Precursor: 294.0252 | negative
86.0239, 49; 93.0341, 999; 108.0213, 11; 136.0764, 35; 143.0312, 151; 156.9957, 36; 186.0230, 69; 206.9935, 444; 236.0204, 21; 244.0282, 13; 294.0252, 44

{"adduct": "[M-H]-", "candidate_formulas": "C7H16Cl2FN3O2S (+0.2 ppm), C10H11F2NO5S (-0.4 ppm), C13H5N5O4 (-5.7 ppm), C8H17Cl2FNO3P (+6.0 ppm); 53 CHNOPSFCl formulas within 10 ppm", "formula": "C10H11F2NO5S", "fragments": "206.9935 C7H5F2O3S-; 186.0230 C7H8NO3S-; 143.0312 C7H5F2O-; 93.0341 C6H5O-; 86.0239 C3H4NO2-", "groups": "carboxylic acid, sulfonamide, benzene ring", "smiles": "CN(CC(=O)O)S(=O)(=O)c1ccccc1OC(F)F", "instrument": "Bruker timsTOF Pro 2", "collision_energy": "stepped 20/40/60 eV", "ccs": "161.7"}
